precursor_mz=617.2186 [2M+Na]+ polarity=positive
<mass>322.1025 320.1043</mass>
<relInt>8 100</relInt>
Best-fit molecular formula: C13H19N3O3S
Which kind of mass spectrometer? Bruker timsTOF Pro 2
Collision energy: 20/40/60 eV combined
Collision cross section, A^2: 243.7
